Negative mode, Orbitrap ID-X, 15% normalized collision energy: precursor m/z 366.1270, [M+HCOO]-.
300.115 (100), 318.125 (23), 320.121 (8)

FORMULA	C16H17F2N3O2
FRAGMENTS	320.121 C16H16F2N3O2-, 300.115 C16H15FN3O2-
NEUTRAL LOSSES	CH2O2 (formic acid from the adduct) to 320.121
RDBE	9
SMILES	Cn1cc(NC(=O)C2(c3ccc(F)cc3F)CCOCC2)cn1
